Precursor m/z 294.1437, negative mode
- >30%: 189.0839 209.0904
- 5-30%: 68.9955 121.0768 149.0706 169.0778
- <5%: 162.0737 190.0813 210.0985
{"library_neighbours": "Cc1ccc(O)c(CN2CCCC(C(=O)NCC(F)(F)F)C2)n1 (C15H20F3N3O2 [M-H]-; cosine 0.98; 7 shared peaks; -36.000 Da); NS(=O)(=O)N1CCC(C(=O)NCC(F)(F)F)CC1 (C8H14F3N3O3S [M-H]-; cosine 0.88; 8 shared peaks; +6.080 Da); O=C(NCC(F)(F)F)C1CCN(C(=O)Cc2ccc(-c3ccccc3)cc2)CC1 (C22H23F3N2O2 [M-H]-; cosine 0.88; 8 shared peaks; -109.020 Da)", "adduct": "[M-H]-", "formula": "C12H20F3N3O2", "fragments": "209.0904 C8H12F3N2O-; 169.0778 C8H10FN2O-; 149.0706 C8H9N2O-; 121.0768 C7H9N2-; 68.9955 CF3-", "smiles": "CC(C)NC(=O)N1CCCC(C(=O)NCC(F)(F)F)C1", "instrument": "Bruker timsTOF Pro 2", "collision_energy": "40 eV", "ccs": "162.5"}
